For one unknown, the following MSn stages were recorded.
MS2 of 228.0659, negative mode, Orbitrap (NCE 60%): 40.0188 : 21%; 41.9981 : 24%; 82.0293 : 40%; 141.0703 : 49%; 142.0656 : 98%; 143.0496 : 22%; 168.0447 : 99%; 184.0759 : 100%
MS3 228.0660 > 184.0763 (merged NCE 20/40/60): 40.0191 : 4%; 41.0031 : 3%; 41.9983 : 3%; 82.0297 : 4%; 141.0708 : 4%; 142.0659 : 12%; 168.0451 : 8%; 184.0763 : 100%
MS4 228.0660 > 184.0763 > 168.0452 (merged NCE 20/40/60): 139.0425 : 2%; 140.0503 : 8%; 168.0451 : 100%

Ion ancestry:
C13H10NO3- -(CO2)-> C12H10NO- -(CH4)-> C11H6NO-
1. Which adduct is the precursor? [M-H]-
2. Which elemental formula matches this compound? C13H11NO3
3. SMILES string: Cc1[nH]c(=O)c(C(=O)O)cc1-c1ccccc1
